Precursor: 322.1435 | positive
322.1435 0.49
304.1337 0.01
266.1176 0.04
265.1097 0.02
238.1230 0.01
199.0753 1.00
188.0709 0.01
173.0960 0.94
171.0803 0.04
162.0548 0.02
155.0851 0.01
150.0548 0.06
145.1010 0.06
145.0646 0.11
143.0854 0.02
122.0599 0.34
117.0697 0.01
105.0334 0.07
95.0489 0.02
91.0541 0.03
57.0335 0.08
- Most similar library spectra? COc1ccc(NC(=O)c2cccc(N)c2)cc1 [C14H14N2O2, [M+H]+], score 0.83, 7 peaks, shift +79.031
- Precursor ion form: [M+H]+
- Formula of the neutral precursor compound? C20H19NO3
- Can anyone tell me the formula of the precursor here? C20H20NO3+
- Determine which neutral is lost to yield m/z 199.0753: C7H9NO
- MS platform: Orbitrap ID-X
- CE: NCE 30%
